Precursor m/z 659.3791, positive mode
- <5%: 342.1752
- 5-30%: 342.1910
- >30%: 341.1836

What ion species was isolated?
[2M+Na]+
Write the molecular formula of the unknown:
C18H26N2O3
MS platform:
Bruker timsTOF Pro 2
Collision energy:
20 eV
CCS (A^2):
250.5
